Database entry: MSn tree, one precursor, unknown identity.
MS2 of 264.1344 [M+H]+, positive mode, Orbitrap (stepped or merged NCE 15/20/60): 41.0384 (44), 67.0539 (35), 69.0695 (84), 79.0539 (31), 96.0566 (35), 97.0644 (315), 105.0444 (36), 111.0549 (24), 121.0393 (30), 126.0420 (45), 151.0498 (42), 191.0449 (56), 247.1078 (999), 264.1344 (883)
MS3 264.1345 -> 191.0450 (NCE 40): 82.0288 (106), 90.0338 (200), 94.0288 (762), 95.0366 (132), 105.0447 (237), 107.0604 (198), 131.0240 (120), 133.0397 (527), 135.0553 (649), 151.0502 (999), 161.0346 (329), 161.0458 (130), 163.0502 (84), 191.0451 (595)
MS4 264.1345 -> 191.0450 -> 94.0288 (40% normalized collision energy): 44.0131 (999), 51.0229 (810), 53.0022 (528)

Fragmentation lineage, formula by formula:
C13H18N3O3+ -(C4H11N)-> C9H7N2O3+ -(C4H3NO2)-> C5H4NO+
- Predicted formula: C13H17N3O3
- Molecular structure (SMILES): COc1ncc(NC(=O)C2CC2(C)C)cc1C(N)=O
